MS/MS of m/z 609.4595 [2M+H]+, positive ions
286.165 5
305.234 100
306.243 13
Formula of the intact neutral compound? C17H28N4O. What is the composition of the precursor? C34H57N8O2+. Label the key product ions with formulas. 305.234 C17H29N4O+. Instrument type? Bruker timsTOF Pro 2. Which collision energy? 40 eV. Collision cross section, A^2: 247.4.
